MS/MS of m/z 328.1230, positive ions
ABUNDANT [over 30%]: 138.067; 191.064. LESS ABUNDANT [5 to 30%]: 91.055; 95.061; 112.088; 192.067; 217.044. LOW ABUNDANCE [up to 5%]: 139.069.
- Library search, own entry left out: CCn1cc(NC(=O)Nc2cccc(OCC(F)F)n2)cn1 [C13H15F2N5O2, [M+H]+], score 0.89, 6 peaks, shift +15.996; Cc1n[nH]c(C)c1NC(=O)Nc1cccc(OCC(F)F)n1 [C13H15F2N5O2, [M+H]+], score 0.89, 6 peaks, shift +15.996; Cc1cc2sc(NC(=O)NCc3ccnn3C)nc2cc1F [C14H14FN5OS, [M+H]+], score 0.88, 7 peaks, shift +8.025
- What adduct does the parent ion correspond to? [M+H]+
- Calc. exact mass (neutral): 327.1154
- Which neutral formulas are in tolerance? C16H17N5OS (+1.0 ppm), C15H19ClFN3O2 (+2.3 ppm), C15H21NO5S (+5.1 ppm), C12H19F2NO7 (+8.5 ppm); 48 CHNOPSFCl formulas within 10 ppm
- Best-fit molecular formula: C16H17N5OS
- Which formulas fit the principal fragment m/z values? 191.064 C10H11N2S+, 138.067 C6H8N3O+, 91.055 C7H7+
- Motif-indicating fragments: 91.055 = benzyl/tropylium
- rdbe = 11
- List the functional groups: urea; benzene ring; pyrazole; thiazole
- Which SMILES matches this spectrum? Cc1n[nH]c(C)c1NC(=O)Nc1ncc(Cc2ccccc2)s1
- Instrument: Bruker timsTOF Pro 2
- CE: 40 eV
- CCS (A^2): 182.5
